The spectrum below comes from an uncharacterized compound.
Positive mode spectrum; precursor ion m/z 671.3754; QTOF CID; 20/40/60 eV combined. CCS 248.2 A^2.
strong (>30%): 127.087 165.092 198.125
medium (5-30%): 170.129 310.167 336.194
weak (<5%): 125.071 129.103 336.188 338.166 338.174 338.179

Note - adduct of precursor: [2M+H]+. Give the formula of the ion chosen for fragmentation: C34H51N6O8+. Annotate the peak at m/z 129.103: C6H13N2O+. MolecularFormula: C17H25N3O4. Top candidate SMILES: CCN1CCN(C(=O)NC(C)c2ccc(OC)cc2OC)CC1=O. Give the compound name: N-[(1R)-1-(2,4-dimethoxyphenyl)ethyl]-4-ethyl-3-oxopiperazine-1-carboxamide.
